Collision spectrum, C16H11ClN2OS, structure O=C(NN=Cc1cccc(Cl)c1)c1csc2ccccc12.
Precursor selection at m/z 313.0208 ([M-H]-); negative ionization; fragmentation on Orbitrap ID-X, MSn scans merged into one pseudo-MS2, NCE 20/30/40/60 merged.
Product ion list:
- > 30 %: 313.022 [C16H10ClN2OS-] 158.007 [C9H4NS-] 81.976 201.013 [C10H5N2OS-] 133.012 [C8H5S-] 41.998 [CNO-]
- 5–30 %: 285.016 56.980
